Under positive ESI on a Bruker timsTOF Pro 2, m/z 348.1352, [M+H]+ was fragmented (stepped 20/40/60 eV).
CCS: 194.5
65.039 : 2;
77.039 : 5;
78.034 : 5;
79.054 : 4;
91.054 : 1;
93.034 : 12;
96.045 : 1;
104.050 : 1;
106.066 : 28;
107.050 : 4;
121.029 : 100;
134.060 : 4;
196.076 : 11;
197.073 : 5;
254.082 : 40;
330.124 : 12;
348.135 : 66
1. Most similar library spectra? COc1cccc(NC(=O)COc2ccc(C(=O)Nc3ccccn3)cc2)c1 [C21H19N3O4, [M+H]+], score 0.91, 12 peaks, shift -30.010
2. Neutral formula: C20H17N3O3
3. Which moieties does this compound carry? amide; benzene ring; pyridine
4. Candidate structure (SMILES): c1(NC(=O)c2ccc(OCC(=O)Nc3ccccc3)cc2)ccccn1
